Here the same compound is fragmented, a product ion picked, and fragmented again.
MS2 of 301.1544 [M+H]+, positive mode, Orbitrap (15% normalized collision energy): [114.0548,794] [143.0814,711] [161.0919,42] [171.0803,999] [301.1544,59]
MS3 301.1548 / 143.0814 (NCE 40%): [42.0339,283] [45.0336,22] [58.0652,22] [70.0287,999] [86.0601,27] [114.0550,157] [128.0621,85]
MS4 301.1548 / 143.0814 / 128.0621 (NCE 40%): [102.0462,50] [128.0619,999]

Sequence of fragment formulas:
C17H21N2O3+, minus C11H10O gives C6H11N2O2+
- Empirical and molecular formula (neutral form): C17H20N2O3
- Structural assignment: COc1ccc2ccccc2c1CNC(=O)N1CCOCC1
